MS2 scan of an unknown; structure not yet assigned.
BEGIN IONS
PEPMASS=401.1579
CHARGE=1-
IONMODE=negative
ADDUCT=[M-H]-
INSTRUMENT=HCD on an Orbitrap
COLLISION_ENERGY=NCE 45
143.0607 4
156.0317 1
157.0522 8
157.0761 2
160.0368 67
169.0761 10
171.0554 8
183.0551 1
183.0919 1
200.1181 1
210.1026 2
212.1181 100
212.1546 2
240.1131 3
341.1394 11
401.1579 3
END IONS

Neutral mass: 402.1667. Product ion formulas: 341.1394 C21H17N4O-; 212.1181 C13H14N3-; 169.0761 C11H9N2-; 160.0368 C7H5F3N-; 143.0607 C9H7N2-. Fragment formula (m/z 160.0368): C7H5F3N-. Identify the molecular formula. C21H21F3N4O. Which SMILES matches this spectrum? O=C(CN1CCC(c2nc3ccccc3[nH]2)CC1)Nc1ccccc1C(F)(F)F.
